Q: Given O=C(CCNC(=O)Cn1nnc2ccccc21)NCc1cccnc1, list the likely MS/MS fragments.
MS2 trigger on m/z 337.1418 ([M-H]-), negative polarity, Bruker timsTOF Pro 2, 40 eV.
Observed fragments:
high (30-100%): 106.0659 / 149.0718 [C8H9N2O-] / 78.0350 [C5H4N-] / 118.0412 [C6H4N3-] / 178.0986 [C9H12N3O-]
mid (5-30%): 161.0722 [C9H9N2O-] / 105.0461 [C6H5N2-] / 77.0393 [C6H5-]
Ion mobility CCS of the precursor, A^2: 188.8
